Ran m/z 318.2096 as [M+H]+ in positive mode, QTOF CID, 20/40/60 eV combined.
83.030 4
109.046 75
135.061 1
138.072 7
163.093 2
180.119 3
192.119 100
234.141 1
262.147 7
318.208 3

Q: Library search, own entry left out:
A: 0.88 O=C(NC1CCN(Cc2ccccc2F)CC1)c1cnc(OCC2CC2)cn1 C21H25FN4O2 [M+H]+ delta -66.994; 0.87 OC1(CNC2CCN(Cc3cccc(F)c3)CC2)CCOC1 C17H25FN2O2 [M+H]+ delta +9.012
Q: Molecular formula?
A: C17H24FN5
Q: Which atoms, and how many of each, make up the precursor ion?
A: C17H25FN5+
Q: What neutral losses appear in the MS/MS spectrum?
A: C4H8 (butene) to 262.147
Q: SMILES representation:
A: CC(C)(C)n1nnnc1CN(Cc1cccc(F)c1)C1CCC1
